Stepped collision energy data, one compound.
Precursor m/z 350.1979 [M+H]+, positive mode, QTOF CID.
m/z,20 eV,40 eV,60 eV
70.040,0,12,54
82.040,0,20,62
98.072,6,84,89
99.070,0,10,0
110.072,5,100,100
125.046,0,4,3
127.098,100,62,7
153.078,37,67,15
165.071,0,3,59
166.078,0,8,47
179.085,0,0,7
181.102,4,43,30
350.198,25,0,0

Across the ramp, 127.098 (C5H11N4+) is the base peak at the low end and 110.072 (C5H8N3+) at the high end.
Q: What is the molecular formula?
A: C20H23N5O
Q: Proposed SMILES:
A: CCn1cnnc1CNC(=O)NCc1cccc(-c2cccc(C)c2)c1
